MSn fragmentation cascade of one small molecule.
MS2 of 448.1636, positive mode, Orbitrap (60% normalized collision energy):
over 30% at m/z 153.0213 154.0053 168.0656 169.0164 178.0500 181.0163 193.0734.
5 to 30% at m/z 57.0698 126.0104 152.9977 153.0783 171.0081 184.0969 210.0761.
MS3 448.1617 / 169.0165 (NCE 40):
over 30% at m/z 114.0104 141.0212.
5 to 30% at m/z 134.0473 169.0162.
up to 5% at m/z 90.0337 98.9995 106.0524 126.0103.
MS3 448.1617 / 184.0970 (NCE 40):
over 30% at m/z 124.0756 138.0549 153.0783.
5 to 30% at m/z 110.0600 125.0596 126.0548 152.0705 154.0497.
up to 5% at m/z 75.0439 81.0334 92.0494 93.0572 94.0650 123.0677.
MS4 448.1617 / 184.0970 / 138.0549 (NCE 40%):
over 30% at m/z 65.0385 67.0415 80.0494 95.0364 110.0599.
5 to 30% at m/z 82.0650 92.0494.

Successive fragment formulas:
C22H27ClN3O5+, minus C15H21NO4 gives C7H6ClN2O+
C22H27ClN3O5+, minus C13H13ClN2O2 gives C9H14NO3+, minus C2H6O gives C7H8NO2+
ADDUCT: [M+H]+
FORMULA: C22H26ClN3O5
SMILES: COc1cc(NC(=O)Cn2c3ccc(Cl)cc3c(=O)n2C(C)(C)C)cc(OC)c1OC
